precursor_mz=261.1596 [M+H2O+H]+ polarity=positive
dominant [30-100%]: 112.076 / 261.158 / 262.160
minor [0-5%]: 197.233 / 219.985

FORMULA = C15H18N2O
SMILES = CCC(CC)NC(=O)c1cnc2ccccc2c1
INSTRUMENT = Bruker timsTOF Pro 2
COLLISION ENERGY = 20/40/60 eV combined
CCS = 166.8
